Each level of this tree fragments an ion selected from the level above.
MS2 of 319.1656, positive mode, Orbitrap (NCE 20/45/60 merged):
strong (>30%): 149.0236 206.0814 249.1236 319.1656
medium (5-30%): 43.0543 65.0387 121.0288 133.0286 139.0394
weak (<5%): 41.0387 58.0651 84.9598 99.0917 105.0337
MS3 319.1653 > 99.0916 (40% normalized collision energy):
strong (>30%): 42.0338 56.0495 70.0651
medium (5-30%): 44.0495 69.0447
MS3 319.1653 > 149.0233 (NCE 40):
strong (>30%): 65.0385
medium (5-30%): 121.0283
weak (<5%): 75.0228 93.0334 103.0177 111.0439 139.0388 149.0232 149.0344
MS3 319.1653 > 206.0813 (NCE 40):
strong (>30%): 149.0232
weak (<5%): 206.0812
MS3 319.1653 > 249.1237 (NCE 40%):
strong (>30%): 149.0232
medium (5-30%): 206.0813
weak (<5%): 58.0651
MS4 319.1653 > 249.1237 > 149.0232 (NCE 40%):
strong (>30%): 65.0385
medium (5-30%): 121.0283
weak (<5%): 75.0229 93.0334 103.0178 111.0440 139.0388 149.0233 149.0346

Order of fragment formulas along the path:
C17H23N2O4+ -(C12H12O4)-> C5H11N2+
C17H23N2O4+ -(C9H18N2O)-> C8H5O3+
C17H23N2O4+ -(C6H11NO)-> C11H12NO3+
C17H23N2O4+ -(C4H6O)-> C13H17N2O3+ -(C5H12N2)-> C8H5O3+
Adduct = [M+H]+
Formula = C17H22N2O4
Smiles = OC(=O)c1cccc(C(=O)N2CCCN(C(=O)C(C)C)CC2)c1
